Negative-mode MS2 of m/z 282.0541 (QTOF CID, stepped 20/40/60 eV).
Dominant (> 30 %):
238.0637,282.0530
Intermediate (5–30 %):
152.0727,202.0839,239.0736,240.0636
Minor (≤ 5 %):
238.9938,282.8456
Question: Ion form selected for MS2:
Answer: [M-H]-
Question: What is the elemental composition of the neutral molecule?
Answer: C13H14ClNO4
Question: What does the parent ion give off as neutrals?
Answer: CO2 (carbon dioxide) to 238.0637
Question: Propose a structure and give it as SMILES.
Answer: O=C(O)c1cc(NC(=O)C2CCCCO2)ccc1Cl
Question: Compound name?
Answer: 2-chloro-5-(oxane-2-amido)benzoic acid
